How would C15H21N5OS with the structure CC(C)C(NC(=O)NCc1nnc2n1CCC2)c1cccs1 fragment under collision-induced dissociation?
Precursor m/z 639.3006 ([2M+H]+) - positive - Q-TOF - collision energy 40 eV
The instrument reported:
strong (>30%): 139.0577 [C8H11S+] 139.0981 [C6H11N4+] 182.1041 [C7H12N5O+] 320.1539 [C15H22N5OS+]
medium (5-30%): 165.0775 [C7H9N4O+]
weak (<5%): 122.0715 [C6H8N3+]
